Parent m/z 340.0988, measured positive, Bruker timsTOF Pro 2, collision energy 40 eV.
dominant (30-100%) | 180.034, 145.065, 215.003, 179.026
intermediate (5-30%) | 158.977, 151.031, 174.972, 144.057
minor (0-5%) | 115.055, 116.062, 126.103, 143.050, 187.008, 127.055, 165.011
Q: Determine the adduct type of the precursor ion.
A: [M+H]+
Q: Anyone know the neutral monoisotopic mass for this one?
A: 339.0905
Q: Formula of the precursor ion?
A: C16H20Cl2N3O+
Q: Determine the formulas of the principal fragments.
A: 215.003 C10H9Cl2O+; 179.026 C10H8ClO+; 174.972 C7H5Cl2O+; 158.977 C7H5Cl2+; 151.031 C9H8Cl+; 145.065 C10H9O+
Q: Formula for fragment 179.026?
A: C10H8ClO+
Q: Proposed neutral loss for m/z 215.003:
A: C6H11N3
Q: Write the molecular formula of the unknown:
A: C16H19Cl2N3O
Q: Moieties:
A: secondary amine; benzene ring; pyrazole; aryl chloride
Q: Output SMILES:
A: CC(Cn1cccn1)NC1CCCOc2c1ccc(Cl)c2Cl
Q: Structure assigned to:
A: 8,9-dichloro-N-[1-(1H-pyrazol-1-yl)propan-2-yl]-2,3,4,5-tetrahydro-1-benzoxepin-5-amine
